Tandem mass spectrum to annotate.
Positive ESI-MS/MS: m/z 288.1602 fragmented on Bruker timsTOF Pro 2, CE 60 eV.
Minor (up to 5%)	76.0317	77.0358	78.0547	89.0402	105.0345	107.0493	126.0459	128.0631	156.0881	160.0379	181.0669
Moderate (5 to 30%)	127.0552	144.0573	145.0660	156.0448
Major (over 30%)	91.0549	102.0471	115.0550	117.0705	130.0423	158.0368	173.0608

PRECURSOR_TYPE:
[M+H]+
Which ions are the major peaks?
173.0608 C11H9O2+, 158.0368 C10H6O2+, 130.0423 C9H6O+, 127.0552 C10H7+, 117.0705 C9H9+, 115.0550 C9H7+, 102.0471 C8H6+, 91.0549 C7H7+
Which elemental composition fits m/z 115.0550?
C9H7+
Molecular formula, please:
C17H21NO3
Does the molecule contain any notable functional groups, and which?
amide, alcohol, benzene ring, furan
Can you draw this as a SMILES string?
CCc1oc2ccccc2c1C(=O)N(C)CC1CC(O)C1
